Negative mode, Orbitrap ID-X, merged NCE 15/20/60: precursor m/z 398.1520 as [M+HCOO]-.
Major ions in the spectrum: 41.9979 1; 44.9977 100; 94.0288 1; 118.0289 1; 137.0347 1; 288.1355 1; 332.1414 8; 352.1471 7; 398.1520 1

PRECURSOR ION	C18H22F2N3O5-
FRAGMENTS	352.1471 C17H20F2N3O3-, 332.1414 C17H19FN3O3-
NEUTRAL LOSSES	CH2O2 (formic acid from the adduct) to 352.1471
FORMULA	C17H21F2N3O3
RDBE	8
SMILES	O=C(NC1CC1)C1CCCN(C(=O)c2cccc(OCC(F)F)n2)C1
